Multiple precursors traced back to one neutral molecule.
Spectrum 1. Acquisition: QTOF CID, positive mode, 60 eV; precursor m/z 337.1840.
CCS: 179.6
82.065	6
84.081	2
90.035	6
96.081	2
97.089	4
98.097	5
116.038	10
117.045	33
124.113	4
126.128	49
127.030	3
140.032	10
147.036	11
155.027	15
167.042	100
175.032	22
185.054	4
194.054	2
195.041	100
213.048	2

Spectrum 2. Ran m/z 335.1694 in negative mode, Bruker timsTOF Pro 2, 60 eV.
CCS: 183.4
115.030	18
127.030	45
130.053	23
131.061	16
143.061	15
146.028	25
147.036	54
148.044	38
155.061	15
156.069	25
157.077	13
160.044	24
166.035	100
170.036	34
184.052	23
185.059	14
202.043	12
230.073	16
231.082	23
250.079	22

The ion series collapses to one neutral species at 336.1767 from 337.1840 as [M+H]+; 336.1767 from 335.1694 as [M-H]-.
Question: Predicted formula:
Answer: C17H22F2N4O
Question: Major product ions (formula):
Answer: from the [M+H]+ precursor, 175.032 C9H4FN2O+, 167.042 C8H5F2N2+, 126.128 C8H16N+, 98.097 C6H12N+, 82.065 C5H8N+
Question: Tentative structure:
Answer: CCN1CCC(CNC(=O)c2cccc3[nH]c(C(F)F)nc23)CC1
Question: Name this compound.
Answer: 2-(difluoromethyl)-N-[(1-ethylpiperidin-4-yl)methyl]-1H-1,3-benzodiazole-4-carboxamide
